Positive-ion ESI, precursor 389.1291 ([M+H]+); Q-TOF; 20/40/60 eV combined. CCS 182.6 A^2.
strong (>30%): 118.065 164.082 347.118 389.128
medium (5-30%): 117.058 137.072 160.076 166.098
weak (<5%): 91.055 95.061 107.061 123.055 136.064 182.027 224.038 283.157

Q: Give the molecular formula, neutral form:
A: C18H20N4O4S
Q: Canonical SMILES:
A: CC(=O)N1CCc2ccc(S(=O)(=O)N3CCc4c(ncn(C)c4=O)C3)cc21
Q: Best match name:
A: 7-[(1-acetyl-2,3-dihydro-1H-indol-6-yl)sulfonyl]-3-methyl-3H,4H,5H,6H,7H,8H-pyrido[3,4-d]pyrimidin-4-one
